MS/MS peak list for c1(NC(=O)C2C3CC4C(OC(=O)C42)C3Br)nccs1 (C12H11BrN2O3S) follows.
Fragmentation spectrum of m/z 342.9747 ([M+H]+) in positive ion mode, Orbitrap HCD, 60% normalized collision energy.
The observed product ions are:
dominant	101.016 [C3H5N2S+] 91.054 [C7H7+]
intermediate	170.980 [C7H8Br+] 126.996 [C4H3N2OS+] 92.062 [C7H8+]
minor	202.928 189.048 [C10H9N2S+] 58.995
